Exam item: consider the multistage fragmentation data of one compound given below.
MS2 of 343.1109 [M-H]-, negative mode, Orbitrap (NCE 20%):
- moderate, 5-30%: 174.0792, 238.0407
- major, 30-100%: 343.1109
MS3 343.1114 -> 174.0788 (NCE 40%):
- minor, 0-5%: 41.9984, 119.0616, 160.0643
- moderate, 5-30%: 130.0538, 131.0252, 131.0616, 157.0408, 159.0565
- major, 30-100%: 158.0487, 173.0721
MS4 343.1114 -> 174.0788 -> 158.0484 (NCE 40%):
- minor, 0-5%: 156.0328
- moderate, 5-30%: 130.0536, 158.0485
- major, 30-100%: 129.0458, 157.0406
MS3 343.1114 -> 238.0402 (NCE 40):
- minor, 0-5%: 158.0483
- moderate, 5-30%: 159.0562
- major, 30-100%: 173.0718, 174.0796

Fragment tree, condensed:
C18H19N2O3S- -(C8H9O2S)-> C10H10N2O- -(CH4)-> C9H6N2O-
C18H19N2O3S- -(C8H9)-> C10H10N2O3S-
formula: C18H20N2O3S
smiles: c12cc(NS(=O)(=O)Cc3cccc(C)c3)ccc1N(C)C(=O)CC2
